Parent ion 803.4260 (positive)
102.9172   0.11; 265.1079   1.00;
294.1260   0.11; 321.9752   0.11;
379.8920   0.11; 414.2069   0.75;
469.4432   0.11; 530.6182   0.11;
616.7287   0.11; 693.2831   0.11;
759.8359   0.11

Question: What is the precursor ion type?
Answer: [2M+Na]+
Question: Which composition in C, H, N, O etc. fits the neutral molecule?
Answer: C22H26N6O
Question: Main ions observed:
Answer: 265.1079 C15H13N4O+
Question: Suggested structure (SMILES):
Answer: CC(C)(C)c1cc(NC(=O)N(Cc2ccncc2)C2CC2)n(-c2ccccn2)n1
Question: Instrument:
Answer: Bruker timsTOF Pro 2
Question: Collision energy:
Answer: 60 eV
Question: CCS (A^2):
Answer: 277.1
